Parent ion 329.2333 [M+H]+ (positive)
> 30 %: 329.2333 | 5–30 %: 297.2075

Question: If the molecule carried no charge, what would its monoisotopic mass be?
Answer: 328.2263
Question: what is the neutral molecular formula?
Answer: C19H28N4O
Question: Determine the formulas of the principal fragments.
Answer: 297.2075 C18H25N4+
Question: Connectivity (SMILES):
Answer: C1CN(c2nnc(Cc3ccccc3C)n2CC)CC(C)(OC)C1
Question: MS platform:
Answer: Orbitrap ID-X
Question: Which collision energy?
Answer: NCE 20
